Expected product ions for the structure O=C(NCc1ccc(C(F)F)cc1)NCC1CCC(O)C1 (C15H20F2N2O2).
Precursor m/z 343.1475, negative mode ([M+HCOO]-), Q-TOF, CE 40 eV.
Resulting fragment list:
m/z=134.0395 h=6 ion=C8H5FN-
m/z=136.0570 h=100 ion=C8H7FN-
CCS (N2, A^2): 181.7
